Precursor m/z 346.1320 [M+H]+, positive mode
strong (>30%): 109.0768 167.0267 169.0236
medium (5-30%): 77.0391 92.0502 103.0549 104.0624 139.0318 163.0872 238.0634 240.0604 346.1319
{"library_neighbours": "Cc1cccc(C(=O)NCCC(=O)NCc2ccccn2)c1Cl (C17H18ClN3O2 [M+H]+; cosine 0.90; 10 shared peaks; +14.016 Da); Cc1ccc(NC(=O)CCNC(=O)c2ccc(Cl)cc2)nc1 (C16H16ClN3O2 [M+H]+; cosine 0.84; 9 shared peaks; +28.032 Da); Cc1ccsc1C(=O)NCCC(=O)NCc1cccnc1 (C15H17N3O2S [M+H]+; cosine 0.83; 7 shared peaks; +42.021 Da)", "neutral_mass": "345.1244", "candidate_formulas": "C18H20ClN3O2 (+0.9 ppm), C10H24ClN5O4S (+2.8 ppm), C12H25Cl2N3O4 (+7.3 ppm), C13H17F6N3O (-8.3 ppm), C10H21ClFN5O5 (+9.3 ppm); 64 CHNOPSFCl formulas within 10 ppm", "formula": "C18H20ClN3O2", "fragments": "238.0634 C12H13ClNO2+, 167.0267 C9H8ClO+, 163.0872 C9H11N2O+, 139.0318 C8H8Cl+, 109.0768 C6H9N2+, 103.0549 C8H7+, 92.0502 C6H6N+, 77.0391 C6H5+", "groups": "amide; benzene ring; pyridine; aryl chloride", "smiles": "Cc1cc(Cl)c(C(=O)NCCC(=O)NCc2ccccn2)cc1C", "instrument": "Bruker timsTOF Pro 2", "collision_energy": "stepped 20/40/60 eV", "ccs": "179.9"}
